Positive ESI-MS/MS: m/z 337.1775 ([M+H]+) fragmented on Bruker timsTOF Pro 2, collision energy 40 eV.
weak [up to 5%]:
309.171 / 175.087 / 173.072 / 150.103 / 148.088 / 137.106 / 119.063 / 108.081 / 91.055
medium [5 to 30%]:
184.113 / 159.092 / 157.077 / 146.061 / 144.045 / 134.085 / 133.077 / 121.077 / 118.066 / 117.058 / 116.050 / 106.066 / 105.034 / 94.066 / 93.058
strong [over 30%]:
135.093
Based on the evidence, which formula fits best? C18H20N6O. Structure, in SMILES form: CN(Cc1ccc(N(C)C)nc1)C(=O)c1cccc(-n2ccnn2)c1.
